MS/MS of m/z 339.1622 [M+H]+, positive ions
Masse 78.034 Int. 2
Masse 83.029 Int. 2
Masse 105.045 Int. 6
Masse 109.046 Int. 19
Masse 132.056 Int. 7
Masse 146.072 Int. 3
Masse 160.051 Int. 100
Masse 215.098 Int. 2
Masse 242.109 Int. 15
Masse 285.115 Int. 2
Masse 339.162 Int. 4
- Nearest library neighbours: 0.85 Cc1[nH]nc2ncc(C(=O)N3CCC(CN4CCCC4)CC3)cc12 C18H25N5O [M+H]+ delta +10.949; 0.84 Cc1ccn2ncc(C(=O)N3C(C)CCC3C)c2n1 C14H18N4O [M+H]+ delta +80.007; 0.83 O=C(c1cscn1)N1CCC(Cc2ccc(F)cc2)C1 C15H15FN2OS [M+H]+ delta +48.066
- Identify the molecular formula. C19H19FN4O
- Any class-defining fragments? 109.046 = fluorobenzyl
- List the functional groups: amide, benzene ring, pyrazole, pyrimidine, aryl fluoride
- Write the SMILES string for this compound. Cc1ccn2ncc(C(=O)N(Cc3ccc(F)cc3)CC3CC3)c2n1
- Library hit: N-(cyclopropylmethyl)-N-[(4-fluorophenyl)methyl]-5-methylpyrazolo[1,5-a]pyrimidine-3-carboxamide
- MS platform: Bruker timsTOF Pro 2
- Which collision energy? stepped 20/40/60 eV
- Collision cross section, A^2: 180.2
